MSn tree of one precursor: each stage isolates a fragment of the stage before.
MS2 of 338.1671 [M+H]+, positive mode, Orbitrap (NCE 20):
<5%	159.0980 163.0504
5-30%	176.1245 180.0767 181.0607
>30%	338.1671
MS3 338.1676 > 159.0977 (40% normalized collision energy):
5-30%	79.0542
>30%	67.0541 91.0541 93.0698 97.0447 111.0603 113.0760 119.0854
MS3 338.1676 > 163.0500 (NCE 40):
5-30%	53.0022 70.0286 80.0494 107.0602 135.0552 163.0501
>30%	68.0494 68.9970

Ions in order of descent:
C17H22F2N3O2+ -(C8H9N3O2)-> C9H13F2+
C17H22F2N3O2+ -(C9H15F2N)-> C8H7N2O2+
formula	C17H21F2N3O2
smiles	O=C(c1cnc(C2CC2)[nH]c1=O)N1C2CCC1CC(CC(F)F)C2
